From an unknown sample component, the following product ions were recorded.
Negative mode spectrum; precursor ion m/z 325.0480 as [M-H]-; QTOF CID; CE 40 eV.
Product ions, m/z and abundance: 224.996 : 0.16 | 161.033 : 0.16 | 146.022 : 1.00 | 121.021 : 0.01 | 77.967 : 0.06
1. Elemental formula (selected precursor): C11H12F3N2O4S-
2. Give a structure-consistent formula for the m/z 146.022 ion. C6H3F3N-
3. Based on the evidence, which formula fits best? C11H13F3N2O4S
4. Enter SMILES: CC(C)C(NS(=O)(=O)c1cccnc1C(F)(F)F)C(=O)O
